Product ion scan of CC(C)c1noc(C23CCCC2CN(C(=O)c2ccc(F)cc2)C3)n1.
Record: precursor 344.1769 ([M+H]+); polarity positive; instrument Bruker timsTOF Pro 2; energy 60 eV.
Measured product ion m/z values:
Tall (over 30%) | 95.030 [C6H4F+], 123.025 [C7H4FO+]
Medium (5 to 30%) | 75.023 [C6H3+], 74.016
Collision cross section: 178.5
